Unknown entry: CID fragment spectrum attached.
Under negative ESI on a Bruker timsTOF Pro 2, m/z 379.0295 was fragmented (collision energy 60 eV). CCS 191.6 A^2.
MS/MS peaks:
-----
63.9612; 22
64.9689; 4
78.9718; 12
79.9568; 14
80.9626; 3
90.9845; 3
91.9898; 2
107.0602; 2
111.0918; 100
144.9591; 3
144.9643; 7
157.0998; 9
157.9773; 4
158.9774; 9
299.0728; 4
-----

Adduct [M-H]- -> M = 379.0295 + 1.0073 = 380.0368 Da
10 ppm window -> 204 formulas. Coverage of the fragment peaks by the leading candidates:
C9H15ClF2N4O6S -0.3 ppm, 100%
C14H18Cl2N2O4S +0.9 ppm, 100%
C13H18ClN2O5PS +1.4 ppm, 100%
C10H19ClFN2O6PS -1.6 ppm, 100%
C13H12N6O4S2 +1.7 ppm, 94%
Fragment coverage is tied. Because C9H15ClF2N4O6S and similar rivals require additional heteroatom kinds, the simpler C14H18Cl2N2O4S is chosen (+0.9 ppm; RDBE 6).
Formulas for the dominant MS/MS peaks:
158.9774 C7H5Cl2-, loss of C7H12N2O4S
157.0998 C7H13N2O2-, loss of C7H4Cl2O2S
111.0918 C6H11N2-, loss of C8H6Cl2O4S
90.9845 C2H3O2S-, loss of C12H14Cl2N2O2
79.9568 O3S-, loss of C14H17Cl2N2O
64.9689 HO2S-, loss of C14H16Cl2N2O2
63.9612 O2S-, loss of C14H17Cl2N2O2
Taken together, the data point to O=C(O)CN1CCC(NS(=O)(=O)Cc2cc(Cl)cc(Cl)c2)CC1 (C14H18Cl2N2O4S).
